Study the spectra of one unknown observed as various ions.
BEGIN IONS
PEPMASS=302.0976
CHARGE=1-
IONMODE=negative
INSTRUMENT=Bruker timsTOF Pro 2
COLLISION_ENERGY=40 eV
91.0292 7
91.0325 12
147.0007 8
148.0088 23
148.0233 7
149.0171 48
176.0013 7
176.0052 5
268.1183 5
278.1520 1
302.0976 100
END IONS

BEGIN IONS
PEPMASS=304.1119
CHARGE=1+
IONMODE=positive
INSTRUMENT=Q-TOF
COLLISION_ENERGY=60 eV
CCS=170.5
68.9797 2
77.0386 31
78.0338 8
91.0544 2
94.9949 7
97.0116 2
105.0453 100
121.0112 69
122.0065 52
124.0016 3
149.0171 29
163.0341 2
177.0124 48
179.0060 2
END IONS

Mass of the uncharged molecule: 303.1049 from 302.0976 as [M-H]-; 303.1046 from 304.1119 as [M+H]+.
FORMULA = C15H17N3O2S
FRAGMENTS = from the [M+H]+ precursor, 177.0124 C8H5N2OS+, 149.0171 C7H5N2S+, 122.0065 C6H4NS+, 78.0338 C5H4N+, 77.0386 C6H5+
SMILES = O=C(c1ccc(-c2cc[nH]n2)s1)N1CCOCC2(CC2)C1
